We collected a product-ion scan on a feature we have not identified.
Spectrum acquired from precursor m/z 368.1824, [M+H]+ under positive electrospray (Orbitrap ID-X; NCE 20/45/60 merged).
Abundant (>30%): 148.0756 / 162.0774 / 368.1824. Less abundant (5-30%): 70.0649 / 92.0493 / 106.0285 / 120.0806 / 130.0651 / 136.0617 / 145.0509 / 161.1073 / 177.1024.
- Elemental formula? C18H21N7O2
- Structure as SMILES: CC(C(=O)N(C)C1CCOC1c1cccnc1)n1cnc2c(N)ncnc21
